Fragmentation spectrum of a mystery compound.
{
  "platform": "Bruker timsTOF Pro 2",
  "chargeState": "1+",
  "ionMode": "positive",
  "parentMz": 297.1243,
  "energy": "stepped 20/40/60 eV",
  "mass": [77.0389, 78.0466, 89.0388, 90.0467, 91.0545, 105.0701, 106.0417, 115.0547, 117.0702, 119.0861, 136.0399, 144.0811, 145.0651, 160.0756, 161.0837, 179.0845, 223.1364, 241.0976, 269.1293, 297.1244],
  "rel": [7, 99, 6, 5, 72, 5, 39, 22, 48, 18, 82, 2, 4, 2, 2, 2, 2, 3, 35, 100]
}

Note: [M+H]+ assumed; M = 297.1243 - 1.0073 = 296.1170 Da.
Candidates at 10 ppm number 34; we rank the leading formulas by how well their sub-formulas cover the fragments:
C10H16N8OS +0.8 ppm, 100%
C17H16N2O3 +3.1 ppm, 100%
C12H17ClN6O +6.0 ppm, 99%
C11H17N6O2P +6.6 ppm, 99%
C14H17FN2O4 -0.7 ppm, 98%
Rather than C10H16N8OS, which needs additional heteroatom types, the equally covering C17H16N2O3 is selected (+3.1 ppm, RDBE 11).
Peak-by-peak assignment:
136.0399 C7H6NO2+, loss of C10H11NO
117.0702 C9H9+, loss of C8H8N2O3
106.0417 C7H6O+, loss of C10H11N2O2
91.0545 C7H7+, loss of C10H10N2O3; benzyl/tropylium
78.0466 C6H6+, loss of C11H11N2O3
The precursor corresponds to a C17H16N2O3 species with structure O=C(NCc1ccc([N+](=O)[O-])cc1)C1(c2ccccc2)CC1.
